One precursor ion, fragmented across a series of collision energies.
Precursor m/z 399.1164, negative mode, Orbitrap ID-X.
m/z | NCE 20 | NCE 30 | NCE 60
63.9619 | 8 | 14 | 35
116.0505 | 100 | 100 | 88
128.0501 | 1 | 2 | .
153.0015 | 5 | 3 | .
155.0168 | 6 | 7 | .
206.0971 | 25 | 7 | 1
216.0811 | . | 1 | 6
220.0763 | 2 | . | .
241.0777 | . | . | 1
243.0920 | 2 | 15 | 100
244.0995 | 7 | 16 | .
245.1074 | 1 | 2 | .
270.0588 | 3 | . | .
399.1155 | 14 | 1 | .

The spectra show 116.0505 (C8H6N-) as the strongest signal at low energy, with 243.0920 (C17H11N2-) taking its place at high energy.
adduct: [M-H]-
formula: C24H20N2O2S
smiles: O=S(=O)(Cc1ccccc1)N1C=Cc2ccccc2C1c1c[nH]c2ccccc12
name: IBR2
